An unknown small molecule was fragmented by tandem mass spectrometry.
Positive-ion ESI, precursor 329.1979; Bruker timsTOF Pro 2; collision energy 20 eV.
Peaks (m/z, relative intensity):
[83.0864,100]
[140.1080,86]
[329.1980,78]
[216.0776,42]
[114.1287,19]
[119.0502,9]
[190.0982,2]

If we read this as [M+H]+, the neutral should be 329.1979 - 1.0073 = 328.1906 Da.
29 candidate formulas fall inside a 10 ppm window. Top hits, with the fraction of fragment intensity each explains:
C15H25FN4O3 -1.4 ppm, 100%
C18H24N4O2 +2.1 ppm, 100%
C16H29N2O3P -2.9 ppm, 100%
C11H21FN10O +6.8 ppm, 100%
Rather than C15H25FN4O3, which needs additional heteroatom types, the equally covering C18H24N4O2 is selected (+2.1 ppm, RDBE 9).
So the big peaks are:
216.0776 C11H10N3O2+, loss of C7H15N
140.1080 C8H14NO+, loss of C10H11N3O
114.1287 C7H16N+, loss of C11H9N3O2
83.0864 C6H11+, loss of C12H14N4O2
Cleaved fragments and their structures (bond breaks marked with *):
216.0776 *C(=O)NCc1noc(-c2ccccc2C)n1
140.1080 *C(=O)N(C)CC1CCCC1
114.1287 *N(C)CC1CCCC1
83.0864 *CC1CCCC1
Hit: 3-(cyclopentylmethyl)-3-methyl-1-{[5-(2-methylphenyl)-1,2,4-oxadiazol-3-yl]methyl}urea, C18H24N4O2, Cc1ccccc1-c1nc(CNC(=O)N(C)CC2CCCC2)no1
